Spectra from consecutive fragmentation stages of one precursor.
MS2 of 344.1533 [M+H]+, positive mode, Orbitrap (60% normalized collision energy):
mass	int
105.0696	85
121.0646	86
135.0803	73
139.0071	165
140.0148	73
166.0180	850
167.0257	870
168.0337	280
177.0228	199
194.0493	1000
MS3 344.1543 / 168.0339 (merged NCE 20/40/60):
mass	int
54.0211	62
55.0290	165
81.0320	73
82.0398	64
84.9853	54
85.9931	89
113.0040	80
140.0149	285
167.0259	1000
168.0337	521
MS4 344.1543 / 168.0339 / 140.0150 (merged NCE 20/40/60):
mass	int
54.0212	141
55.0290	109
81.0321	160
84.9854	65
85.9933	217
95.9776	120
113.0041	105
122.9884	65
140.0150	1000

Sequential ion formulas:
C17H22N5OS+, minus C12H16O gives C5H6N5S+, minus CH2N gives C4H4N4S+
Formula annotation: C17H21N5OS
Structure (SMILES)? Cc1ccc(C(C)C)c(OCCSc2nc3ncnc(N)c3[nH]2)c1
